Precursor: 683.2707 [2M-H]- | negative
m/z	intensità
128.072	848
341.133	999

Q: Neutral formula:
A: C16H20F2N2O4
Q: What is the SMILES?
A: O=C(O)C1CCCN(C(=O)NCCc2ccccc2OC(F)F)C1
Q: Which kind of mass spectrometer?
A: Bruker timsTOF Pro 2
Q: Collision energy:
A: 20/40/60 eV combined
Q: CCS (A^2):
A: 253.2
